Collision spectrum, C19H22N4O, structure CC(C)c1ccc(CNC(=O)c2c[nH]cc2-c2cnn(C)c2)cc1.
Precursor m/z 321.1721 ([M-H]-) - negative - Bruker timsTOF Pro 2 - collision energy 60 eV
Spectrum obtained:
strong (>30%): 131.0493
medium (5-30%): 104.0382 130.0410 146.0725
weak (<5%): 144.0585
CCS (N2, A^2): 192.5
